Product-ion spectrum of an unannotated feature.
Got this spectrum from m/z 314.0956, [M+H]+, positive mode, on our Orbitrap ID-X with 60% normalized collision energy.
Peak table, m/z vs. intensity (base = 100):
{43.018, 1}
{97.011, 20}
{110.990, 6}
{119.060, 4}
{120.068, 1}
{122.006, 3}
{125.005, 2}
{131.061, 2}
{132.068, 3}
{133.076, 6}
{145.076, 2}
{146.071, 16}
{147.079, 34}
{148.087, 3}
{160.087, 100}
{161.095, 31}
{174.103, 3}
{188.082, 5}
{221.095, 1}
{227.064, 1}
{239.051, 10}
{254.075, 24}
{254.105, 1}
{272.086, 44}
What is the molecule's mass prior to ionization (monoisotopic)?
313.0885
Any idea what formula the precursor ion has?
C16H16N3O2S+
Base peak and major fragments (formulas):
272.086 C14H14N3OS+, 254.075 C14H12N3S+, 161.095 C9H11N3+, 160.087 C9H10N3+, 147.079 C8H9N3+
State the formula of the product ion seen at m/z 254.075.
C14H12N3S+
Which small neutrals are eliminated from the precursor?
C2H2O (ketene) to 272.086
Which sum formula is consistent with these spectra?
C16H15N3O2S
Unsaturation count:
11
Present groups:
ketone; benzene ring; thiophene; imidazole
Any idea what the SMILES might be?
CC(=O)N=c1n(C)c2ccccc2n1CC(=O)c1cccs1
